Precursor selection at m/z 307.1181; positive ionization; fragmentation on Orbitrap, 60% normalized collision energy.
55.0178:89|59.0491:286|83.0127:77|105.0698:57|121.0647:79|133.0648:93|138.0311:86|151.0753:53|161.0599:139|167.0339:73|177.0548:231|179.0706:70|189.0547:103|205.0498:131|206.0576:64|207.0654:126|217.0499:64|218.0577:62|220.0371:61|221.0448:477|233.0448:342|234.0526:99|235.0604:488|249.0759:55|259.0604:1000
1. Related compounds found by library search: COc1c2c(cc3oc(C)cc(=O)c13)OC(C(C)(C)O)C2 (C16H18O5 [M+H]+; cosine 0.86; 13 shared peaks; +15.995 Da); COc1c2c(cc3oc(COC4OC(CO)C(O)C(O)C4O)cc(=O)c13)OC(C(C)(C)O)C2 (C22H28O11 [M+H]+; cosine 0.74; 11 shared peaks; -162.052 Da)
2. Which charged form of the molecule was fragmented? [M+H]+
3. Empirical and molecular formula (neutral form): C16H18O6
4. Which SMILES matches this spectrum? COc1c2c(cc3oc(CO)cc(=O)c13)OC(C(C)(C)O)C2
5. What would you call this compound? Cimifugin
6. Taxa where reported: Saposhnikovia divaricata, Ostericum grosseserratum and others
